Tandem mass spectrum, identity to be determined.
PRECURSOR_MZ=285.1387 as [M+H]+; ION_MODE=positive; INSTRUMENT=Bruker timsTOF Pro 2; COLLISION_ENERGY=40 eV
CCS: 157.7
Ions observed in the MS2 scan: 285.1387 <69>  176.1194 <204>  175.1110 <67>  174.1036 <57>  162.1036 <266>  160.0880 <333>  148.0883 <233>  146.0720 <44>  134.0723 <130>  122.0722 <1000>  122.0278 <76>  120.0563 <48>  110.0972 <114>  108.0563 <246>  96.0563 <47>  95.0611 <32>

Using [M+H]+, the arithmetic 285.1387 - 1.0073 gives 284.1314 Da for M.
Formula: C12H20N4O2S, +2.6 ppm, RDBE 5 (one of 24 candidates at 10 ppm).
Which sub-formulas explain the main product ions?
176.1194 C10H14N3+, loss of C2H7NO2S
162.1036 C9H12N3+, loss of C3H9NO2S
160.0880 C9H10N3+, loss of C3H11NO2S
148.0883 C8H10N3+, loss of C4H11NO2S
134.0723 C7H8N3+, loss of C5H13NO2S
122.0722 C6H8N3+, loss of C6H13NO2S
122.0278 C3H8NO2S+, loss of C9H13N3
110.0972 C7H12N+, loss of C5H9N3O2S
108.0563 C5H6N3+, loss of C7H15NO2S
Assign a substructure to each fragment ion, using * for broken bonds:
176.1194 *CC1CCCN(c2ncccn2)C1
162.1036 *C1CCCN(c2ncccn2)C1
160.0880 *C1CCCN(c2ncccn2)C1
148.0883 *CCCN(C*)c1ncccn1
Which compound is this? N-methyl-N-{[1-(pyrimidin-2-yl)piperidin-3-yl]methyl}methanesulfonamide, C12H20N4O2S, SMILES CS(=O)(=O)N(C)CC1CCCN(c2ncccn2)C1.
